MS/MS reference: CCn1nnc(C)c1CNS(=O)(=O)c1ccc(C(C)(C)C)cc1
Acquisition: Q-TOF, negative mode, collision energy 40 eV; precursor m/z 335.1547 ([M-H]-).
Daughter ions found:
82.065 ... 300;
133.101 ... 203 (C10H13-);
147.105 ... 157;
148.113 ... 81;
197.064 ... 732 (C10H13O2S-);
212.075 ... 1000 (C10H14NO2S-);
277.101 ... 321;
335.154 ... 223 (C16H23N4O2S-)
Collision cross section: 185.9
